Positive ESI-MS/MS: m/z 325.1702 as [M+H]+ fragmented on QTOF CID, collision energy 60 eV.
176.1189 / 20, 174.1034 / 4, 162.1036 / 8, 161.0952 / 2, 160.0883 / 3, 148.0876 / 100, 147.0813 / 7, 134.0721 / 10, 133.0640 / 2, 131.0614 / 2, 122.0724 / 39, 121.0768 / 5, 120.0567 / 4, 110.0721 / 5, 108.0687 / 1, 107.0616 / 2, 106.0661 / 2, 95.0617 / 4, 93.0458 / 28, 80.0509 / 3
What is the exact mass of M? 324.1620
Which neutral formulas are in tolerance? C15H30ClO3P (+2.5 ppm), C15H24N4O2S (+2.9 ppm), C12H20N8O3 (-9.0 ppm), C20H24N2S (-9.6 ppm); 32 CHNOPSFCl formulas within 10 ppm
Molecular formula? C15H24N4O2S
Identify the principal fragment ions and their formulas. 148.0876 C8H10N3+, 122.0724 C6H8N3+, 93.0458 C5H5N2+
Neutral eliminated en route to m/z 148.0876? C7H15NO2S
2D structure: Cc1ccnc(N2CCCC(S(=O)(=O)NC3CCCC3)C2)n1
